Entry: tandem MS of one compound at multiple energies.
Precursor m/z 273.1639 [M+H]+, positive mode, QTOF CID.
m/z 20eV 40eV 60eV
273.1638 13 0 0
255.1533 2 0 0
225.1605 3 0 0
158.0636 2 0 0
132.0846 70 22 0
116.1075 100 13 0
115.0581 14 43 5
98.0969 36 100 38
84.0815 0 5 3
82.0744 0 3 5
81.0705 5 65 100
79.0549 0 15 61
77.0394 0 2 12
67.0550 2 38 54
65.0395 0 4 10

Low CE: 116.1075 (C6H14NO+) most intense. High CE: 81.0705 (C6H9+) most intense.
- Suggest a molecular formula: C13H24N2O2S
- Report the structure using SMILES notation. CSC1CCC(NC(=O)NC2CCCCC2O)C1
